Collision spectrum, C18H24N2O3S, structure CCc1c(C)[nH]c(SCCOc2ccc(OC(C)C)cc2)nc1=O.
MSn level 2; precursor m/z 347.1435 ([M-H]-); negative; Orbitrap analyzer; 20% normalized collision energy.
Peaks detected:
INTENSE: 195.0587 [C9H11N2OS-], 151.0756 [C9H11O2-]
MODERATE: 108.0210 [C6H4O2-]
